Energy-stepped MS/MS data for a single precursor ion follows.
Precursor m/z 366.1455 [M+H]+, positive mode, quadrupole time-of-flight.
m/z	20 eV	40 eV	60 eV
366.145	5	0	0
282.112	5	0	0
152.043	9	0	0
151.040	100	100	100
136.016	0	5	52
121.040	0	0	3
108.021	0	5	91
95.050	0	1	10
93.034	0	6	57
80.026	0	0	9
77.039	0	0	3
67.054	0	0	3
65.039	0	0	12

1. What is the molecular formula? C20H19N3O4
2. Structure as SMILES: COc1ccc(O)cc1C(=O)N1Cc2ccccc2CC1c1nnc(C)o1
